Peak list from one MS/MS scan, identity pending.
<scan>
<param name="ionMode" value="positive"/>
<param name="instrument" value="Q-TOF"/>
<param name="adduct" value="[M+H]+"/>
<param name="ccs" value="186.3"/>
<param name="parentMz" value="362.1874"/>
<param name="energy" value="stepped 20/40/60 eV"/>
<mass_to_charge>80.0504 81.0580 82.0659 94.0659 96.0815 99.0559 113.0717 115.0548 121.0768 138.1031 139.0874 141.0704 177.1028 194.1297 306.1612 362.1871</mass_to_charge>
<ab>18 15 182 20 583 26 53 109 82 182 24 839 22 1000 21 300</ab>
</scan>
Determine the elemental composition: C22H23N3O2
Total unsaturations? 13
Substructures: amide; benzene ring; pyrrolidine
What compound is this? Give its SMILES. CCc1nnc(C23CCC2CCN3C(=O)Cc2cccc3ccccc23)o1
